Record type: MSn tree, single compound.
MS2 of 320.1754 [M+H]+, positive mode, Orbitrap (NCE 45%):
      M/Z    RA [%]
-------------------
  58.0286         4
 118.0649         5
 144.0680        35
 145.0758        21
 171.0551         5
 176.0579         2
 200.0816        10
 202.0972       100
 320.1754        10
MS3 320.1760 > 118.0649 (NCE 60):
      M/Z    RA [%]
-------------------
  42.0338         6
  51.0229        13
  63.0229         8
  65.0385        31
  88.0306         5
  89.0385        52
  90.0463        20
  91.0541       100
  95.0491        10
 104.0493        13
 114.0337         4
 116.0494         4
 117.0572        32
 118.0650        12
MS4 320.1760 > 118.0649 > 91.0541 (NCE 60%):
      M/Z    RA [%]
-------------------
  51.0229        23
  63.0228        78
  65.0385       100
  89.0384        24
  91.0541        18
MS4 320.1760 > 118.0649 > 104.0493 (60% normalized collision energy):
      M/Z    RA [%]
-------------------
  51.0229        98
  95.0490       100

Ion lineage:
C20H22N3O+ -(C12H14N2O)-> C8H8N+ -(CHN)-> C7H7+
C20H22N3O+ -(C12H14N2O)-> C8H8N+ -(CH2)-> C7H6N+
What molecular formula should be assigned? C20H21N3O
Give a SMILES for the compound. Cc1ccc(C(C)N(C)C(=O)c2ccc(-n3ccnc3)cc2)cc1
